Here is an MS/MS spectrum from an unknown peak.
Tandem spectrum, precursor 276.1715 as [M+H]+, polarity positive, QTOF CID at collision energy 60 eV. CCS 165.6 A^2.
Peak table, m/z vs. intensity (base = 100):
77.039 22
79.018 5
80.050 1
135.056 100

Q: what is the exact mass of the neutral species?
275.1634
The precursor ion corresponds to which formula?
C15H22N3O2+
Main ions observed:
135.056 C7H7N2O+, 79.018 C5H3O+, 77.039 C6H5+
Which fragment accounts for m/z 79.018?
C5H3O+
Single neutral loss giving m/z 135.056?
C8H15NO
Which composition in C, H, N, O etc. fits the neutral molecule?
C15H21N3O2
Unsaturation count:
7
What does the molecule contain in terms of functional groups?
amide; alcohol; pyrrolidine; pyrazole
Predicted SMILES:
O=C(c1cc2n(n1)CCC2)N1CC2CCC(O)CC2C1
